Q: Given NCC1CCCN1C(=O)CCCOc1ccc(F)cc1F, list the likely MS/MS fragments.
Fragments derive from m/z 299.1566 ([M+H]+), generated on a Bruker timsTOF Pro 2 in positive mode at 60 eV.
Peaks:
30-100%:
82.066 [C5H8N+]; 83.073 [C5H9N+]; 84.081 [C5H10N+]; 97.089 [C6H11N+]; 125.084 [C7H11NO+]
5-30%:
68.050 [C4H6N+]; 96.081 [C6H10N+]; 101.020 [C5H3F2+]
